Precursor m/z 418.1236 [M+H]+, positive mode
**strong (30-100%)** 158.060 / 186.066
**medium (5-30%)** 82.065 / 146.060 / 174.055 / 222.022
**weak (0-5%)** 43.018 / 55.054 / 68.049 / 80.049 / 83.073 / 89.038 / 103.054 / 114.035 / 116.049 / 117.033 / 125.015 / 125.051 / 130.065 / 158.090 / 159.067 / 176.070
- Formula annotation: C20H20FN3O4S
- Fragment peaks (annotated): 222.022 C10H8NO3S+, 158.060 C10H8NO+, 82.065 C5H8N+
- Loss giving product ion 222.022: C10H13FN2O
- Does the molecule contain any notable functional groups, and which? sulfonamide, benzene ring, pyridine, pyrrolidine, aryl fluoride
- Tentative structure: Cc1nc(-c2ccc(S(=O)(=O)N3CCC(COc4ccc(F)cn4)C3)cc2)co1
- Which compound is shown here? 5-fluoro-2-({1-[4-(2-methyl-1,3-oxazol-4-yl)benzenesulfonyl]pyrrolidin-3-yl}methoxy)pyridine
- Instrument: Orbitrap ID-X
- Collision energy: 60% (normalized)
